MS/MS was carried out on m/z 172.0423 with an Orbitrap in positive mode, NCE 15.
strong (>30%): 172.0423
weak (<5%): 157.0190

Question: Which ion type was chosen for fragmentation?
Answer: [M+H]+
Question: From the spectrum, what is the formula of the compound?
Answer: C7H9NO2S
Question: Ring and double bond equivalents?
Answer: 4
Question: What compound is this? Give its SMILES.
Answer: CC(C)c1ncc(C(=O)O)s1
